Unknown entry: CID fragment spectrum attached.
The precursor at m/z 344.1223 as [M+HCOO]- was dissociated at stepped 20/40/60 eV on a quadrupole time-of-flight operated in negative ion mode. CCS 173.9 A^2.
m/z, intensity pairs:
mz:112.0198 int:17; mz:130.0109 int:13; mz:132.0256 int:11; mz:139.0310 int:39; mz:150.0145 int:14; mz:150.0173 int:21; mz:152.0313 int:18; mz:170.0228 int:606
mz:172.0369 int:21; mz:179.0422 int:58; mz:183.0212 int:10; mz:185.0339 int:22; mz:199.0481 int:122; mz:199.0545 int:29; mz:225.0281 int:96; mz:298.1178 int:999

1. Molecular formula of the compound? C14H16F3N3O
2. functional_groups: amide; aniline nitrogen; nitrile; benzene ring; trifluoromethyl
3. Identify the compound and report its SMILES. CC(C)(C)NC(=O)CNc1ccc(C#N)c(C(F)(F)F)c1
